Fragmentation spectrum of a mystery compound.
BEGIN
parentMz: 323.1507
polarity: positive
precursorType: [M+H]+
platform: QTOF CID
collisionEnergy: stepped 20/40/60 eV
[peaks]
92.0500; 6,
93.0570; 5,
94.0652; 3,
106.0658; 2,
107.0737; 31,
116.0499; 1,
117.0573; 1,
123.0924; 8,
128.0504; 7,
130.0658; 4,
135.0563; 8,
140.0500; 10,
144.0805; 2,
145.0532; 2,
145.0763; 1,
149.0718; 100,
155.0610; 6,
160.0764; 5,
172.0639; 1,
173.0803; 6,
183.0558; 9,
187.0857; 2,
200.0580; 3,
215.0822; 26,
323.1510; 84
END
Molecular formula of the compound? C18H18N4O2
Q: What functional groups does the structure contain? methoxy, urea, benzene ring, pyridine
Give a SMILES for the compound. COc1cc(CNC(=O)NCc2cccnc2)c2ccccc2n1
